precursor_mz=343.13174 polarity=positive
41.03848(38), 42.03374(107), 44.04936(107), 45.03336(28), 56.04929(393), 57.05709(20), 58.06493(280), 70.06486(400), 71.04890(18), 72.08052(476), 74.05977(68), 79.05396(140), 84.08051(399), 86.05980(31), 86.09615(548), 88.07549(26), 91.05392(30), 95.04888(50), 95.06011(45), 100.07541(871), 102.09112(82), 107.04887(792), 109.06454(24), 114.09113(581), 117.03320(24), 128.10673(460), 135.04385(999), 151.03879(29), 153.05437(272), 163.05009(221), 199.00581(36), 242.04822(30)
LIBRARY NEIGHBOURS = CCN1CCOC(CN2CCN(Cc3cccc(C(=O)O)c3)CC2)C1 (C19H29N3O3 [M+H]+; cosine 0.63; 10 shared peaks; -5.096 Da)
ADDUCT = [M+H]+
NEUTRAL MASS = 342.1249
CANDIDATE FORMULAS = C15H22N2O5S (-1.4 ppm), C12H20F2N2O7 (+1.8 ppm), C14H20FN4O3P (-3.6 ppm); 36 CHNOPSFCl formulas within 5 ppm
FORMULA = C15H22N2O5S
RDBE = 6
SMILES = Cc1cc(C(=O)O)ccc1S(=O)(=O)NCCN1CCCOCC1
INSTRUMENT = Orbitrap ID-X
COLLISION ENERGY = NCE 60
